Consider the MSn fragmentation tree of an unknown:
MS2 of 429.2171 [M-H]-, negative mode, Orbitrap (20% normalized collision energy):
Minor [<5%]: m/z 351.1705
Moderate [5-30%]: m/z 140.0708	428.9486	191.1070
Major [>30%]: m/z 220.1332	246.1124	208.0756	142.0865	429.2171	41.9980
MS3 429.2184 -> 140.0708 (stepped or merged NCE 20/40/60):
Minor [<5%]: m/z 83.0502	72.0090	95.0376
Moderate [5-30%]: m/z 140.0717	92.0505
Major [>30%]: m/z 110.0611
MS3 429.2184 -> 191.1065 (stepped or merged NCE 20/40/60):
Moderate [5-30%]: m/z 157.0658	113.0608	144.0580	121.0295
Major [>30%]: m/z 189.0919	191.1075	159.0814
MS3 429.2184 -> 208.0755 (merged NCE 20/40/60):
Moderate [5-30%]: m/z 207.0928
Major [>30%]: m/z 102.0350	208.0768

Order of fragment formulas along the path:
C27H29N2O3- -(C20H19NO)-> C7H10NO2-
C27H29N2O3- -(C15H14N2O)-> C12H15O2-
C27H29N2O3- -(C13H19NO2)-> C14H10NO-
Question: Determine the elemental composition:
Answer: C27H30N2O3
Question: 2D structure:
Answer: O=C(NCC(O)(c1ccccc1)C1CCOCC1)NC(c1ccccc1)c1ccccc1
